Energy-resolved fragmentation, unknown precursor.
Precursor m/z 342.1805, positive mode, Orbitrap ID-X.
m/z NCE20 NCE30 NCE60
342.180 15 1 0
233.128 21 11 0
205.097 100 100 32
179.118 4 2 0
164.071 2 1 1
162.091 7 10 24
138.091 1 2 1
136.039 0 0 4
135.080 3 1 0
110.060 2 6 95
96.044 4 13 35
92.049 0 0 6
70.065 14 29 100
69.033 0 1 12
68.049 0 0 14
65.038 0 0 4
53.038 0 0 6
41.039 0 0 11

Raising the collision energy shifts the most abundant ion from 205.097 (C11H13N2O2+) to 70.065 (C4H8N+).
What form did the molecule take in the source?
[M+H]+
Annotate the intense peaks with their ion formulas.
233.128 C13H17N2O2+; 205.097 C11H13N2O2+; 162.091 C10H12NO+; 110.060 C6H8NO+; 96.044 C5H6NO+; 70.065 C4H8N+; 69.033 C4H5O+; 68.049 C4H6N+
From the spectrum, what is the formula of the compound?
C19H23N3O3
Structure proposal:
CCOc1ccccc1NC(=O)N1CCC(Oc2ccc(C)cn2)C1
